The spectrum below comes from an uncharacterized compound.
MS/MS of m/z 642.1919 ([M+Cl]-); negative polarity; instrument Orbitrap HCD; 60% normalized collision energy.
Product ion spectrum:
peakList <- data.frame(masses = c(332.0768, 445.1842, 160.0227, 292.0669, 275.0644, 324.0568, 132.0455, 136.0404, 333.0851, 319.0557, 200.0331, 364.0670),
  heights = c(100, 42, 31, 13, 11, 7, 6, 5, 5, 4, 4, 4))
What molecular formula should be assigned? C32H32F3N5O2S
What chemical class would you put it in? Anilides
Enter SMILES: N1(CC)CCN(Cc2ccc(NC(=O)c3ccc(C)c(NC(=O)c4cncc(-c5cccs5)c4)c3)cc2C(F)(F)F)CC1
Title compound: ALW-II-41-27
